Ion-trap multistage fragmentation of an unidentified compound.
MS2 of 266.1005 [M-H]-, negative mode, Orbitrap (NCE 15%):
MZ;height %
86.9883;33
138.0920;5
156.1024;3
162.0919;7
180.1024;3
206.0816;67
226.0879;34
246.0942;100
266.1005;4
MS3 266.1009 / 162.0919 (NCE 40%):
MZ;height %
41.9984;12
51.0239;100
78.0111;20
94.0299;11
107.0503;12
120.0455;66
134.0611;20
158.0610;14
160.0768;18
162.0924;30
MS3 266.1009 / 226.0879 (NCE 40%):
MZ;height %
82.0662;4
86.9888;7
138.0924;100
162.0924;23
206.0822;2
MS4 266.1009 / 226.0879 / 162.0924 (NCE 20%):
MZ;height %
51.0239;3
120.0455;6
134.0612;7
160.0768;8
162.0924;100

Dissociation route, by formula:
C11H15F3NO3-, minus CH3F3O2 gives C10H12NO-
C11H15F3NO3-, minus F2H2 gives C11H13FNO3-, minus CHFO2 gives C10H12NO-
Which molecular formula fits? C11H16F3NO3. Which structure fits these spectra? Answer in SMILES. O=C(O)CCC1CCCN(C(=O)CC(F)(F)F)C1.
